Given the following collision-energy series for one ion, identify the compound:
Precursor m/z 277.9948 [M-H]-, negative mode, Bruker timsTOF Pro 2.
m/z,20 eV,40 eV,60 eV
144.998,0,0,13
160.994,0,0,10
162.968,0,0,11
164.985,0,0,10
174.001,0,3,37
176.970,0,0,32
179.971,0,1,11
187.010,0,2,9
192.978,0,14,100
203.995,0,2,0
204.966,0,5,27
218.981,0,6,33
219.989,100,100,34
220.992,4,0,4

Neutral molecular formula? C12H9NO3S2. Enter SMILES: Cc1nc2c(cc(OCC(=O)O)c3ccsc32)s1.
